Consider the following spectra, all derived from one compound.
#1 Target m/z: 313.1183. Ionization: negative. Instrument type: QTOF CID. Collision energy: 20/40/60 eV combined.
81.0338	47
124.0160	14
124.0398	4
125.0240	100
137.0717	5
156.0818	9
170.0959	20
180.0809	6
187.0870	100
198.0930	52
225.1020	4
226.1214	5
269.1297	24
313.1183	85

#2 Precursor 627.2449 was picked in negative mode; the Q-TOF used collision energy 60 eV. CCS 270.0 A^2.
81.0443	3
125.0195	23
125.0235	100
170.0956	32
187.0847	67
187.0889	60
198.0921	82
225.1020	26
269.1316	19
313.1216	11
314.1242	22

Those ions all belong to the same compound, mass 314.1256 from 313.1183 as [M-H]-; 314.1261 from 627.2449 as [2M-H]-.
FORMULA	C17H18N2O4
FRAGMENTS	from the [M-H]- precursor, 269.1297 C16H17N2O2-, 198.0930 C13H12NO-, 187.0870 C11H11N2O-, 125.0240 C6H5O3-, 81.0338 C5H5O-
SMILES	C1(c2cccc(C)c2)C(=O)NCCN1Cc1occc1C(=O)O
